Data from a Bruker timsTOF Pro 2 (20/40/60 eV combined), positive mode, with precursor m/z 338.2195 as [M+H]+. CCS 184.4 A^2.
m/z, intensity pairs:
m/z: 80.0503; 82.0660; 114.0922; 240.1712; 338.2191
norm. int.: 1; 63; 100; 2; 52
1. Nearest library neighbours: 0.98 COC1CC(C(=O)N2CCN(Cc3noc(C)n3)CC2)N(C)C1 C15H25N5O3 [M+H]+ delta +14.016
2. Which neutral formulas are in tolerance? C14H32N3O4P (-2.4 ppm), C16H27N5O3 (+2.5 ppm), C15H32ClN3O3 (-3.0 ppm), C14H24FN9 (-4.9 ppm), C13H31N5O3S (-7.5 ppm); 16 CHNOPSFCl formulas within 10 ppm
3. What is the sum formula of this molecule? C16H27N5O3
4. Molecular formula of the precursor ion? C16H28N5O3+
5. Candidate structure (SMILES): CCc1nc(CN2CCN(C(=O)C3CC(OC)CN3C)CC2)no1
